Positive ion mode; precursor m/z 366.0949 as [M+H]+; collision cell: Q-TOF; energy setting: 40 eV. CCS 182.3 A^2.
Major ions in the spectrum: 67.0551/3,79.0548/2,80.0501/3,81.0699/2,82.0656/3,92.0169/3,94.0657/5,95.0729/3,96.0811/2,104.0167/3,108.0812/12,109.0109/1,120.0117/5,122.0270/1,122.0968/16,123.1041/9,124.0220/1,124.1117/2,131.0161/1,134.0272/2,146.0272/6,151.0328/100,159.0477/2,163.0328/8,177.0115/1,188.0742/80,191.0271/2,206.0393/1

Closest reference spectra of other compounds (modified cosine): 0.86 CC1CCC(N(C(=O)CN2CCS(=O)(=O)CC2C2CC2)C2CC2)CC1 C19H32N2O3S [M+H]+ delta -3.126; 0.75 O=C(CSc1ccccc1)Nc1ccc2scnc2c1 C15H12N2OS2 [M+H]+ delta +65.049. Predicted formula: C16H19N3O3S2. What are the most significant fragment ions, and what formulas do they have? 188.0742 C8H14NO2S+; 163.0328 C8H7N2S+; 151.0328 C7H7N2S+; 146.0272 C5H8NO2S+; 123.1041 C8H13N+; 122.0968 C8H12N+; 120.0117 C3H6NO2S+; 108.0812 C7H10N+. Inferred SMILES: O=C(CN1CCS(=O)(=O)CC1C1CC1)Nc1nc2ccccc2s1. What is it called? N-(1,3-benzothiazol-2-yl)-2-(3-cyclopropyl-1,1-dioxo-1lambda6-thiomorpholin-4-yl)acetamide.
